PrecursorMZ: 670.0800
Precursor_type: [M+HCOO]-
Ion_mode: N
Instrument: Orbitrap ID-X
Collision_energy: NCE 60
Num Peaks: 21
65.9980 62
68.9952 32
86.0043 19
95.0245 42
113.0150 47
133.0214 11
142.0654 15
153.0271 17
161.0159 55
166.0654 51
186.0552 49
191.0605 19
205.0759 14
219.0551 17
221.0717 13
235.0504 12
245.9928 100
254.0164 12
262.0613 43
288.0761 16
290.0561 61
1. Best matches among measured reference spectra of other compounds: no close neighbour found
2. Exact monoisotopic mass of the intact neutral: 625.0815
3. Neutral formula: C26H17ClF9N3O3
4. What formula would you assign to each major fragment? 95.0245 C4H3N2O-; 68.9952 CF3-; 65.9980 C3NO-
5. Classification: Naphthalenes / Naphthalenecarboxylic acids and derivatives
6. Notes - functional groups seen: amide; benzene ring; trifluoromethyl; aryl chloride
7. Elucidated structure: C(F)(F)(F)C1(c2cc(Cl)cc(C(F)(F)F)c2)CC(c2ccc(C(=O)NCC(=O)NCC(F)(F)F)c3ccccc23)=NO1
8. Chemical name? Afoxolaner
